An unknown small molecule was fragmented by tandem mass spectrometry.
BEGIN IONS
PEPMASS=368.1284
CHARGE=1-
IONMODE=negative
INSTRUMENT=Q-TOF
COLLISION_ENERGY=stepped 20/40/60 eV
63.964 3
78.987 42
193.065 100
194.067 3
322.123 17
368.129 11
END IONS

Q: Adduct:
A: [M+HCOO]-
Q: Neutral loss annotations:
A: CH2O2 (formic acid from the adduct) to 322.123
Q: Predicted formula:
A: C15H21N3O3S
Q: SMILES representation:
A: CC(CCS(C)(=O)=O)NC(=O)NCCc1cccc(C#N)c1
